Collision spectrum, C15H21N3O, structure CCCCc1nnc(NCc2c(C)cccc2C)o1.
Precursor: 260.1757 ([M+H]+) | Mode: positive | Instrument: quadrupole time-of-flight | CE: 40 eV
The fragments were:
# strong (>30%)
119.086
# medium (5-30%)
91.055,117.070
# weak (<5%)
104.062,103.055,77.039,93.070
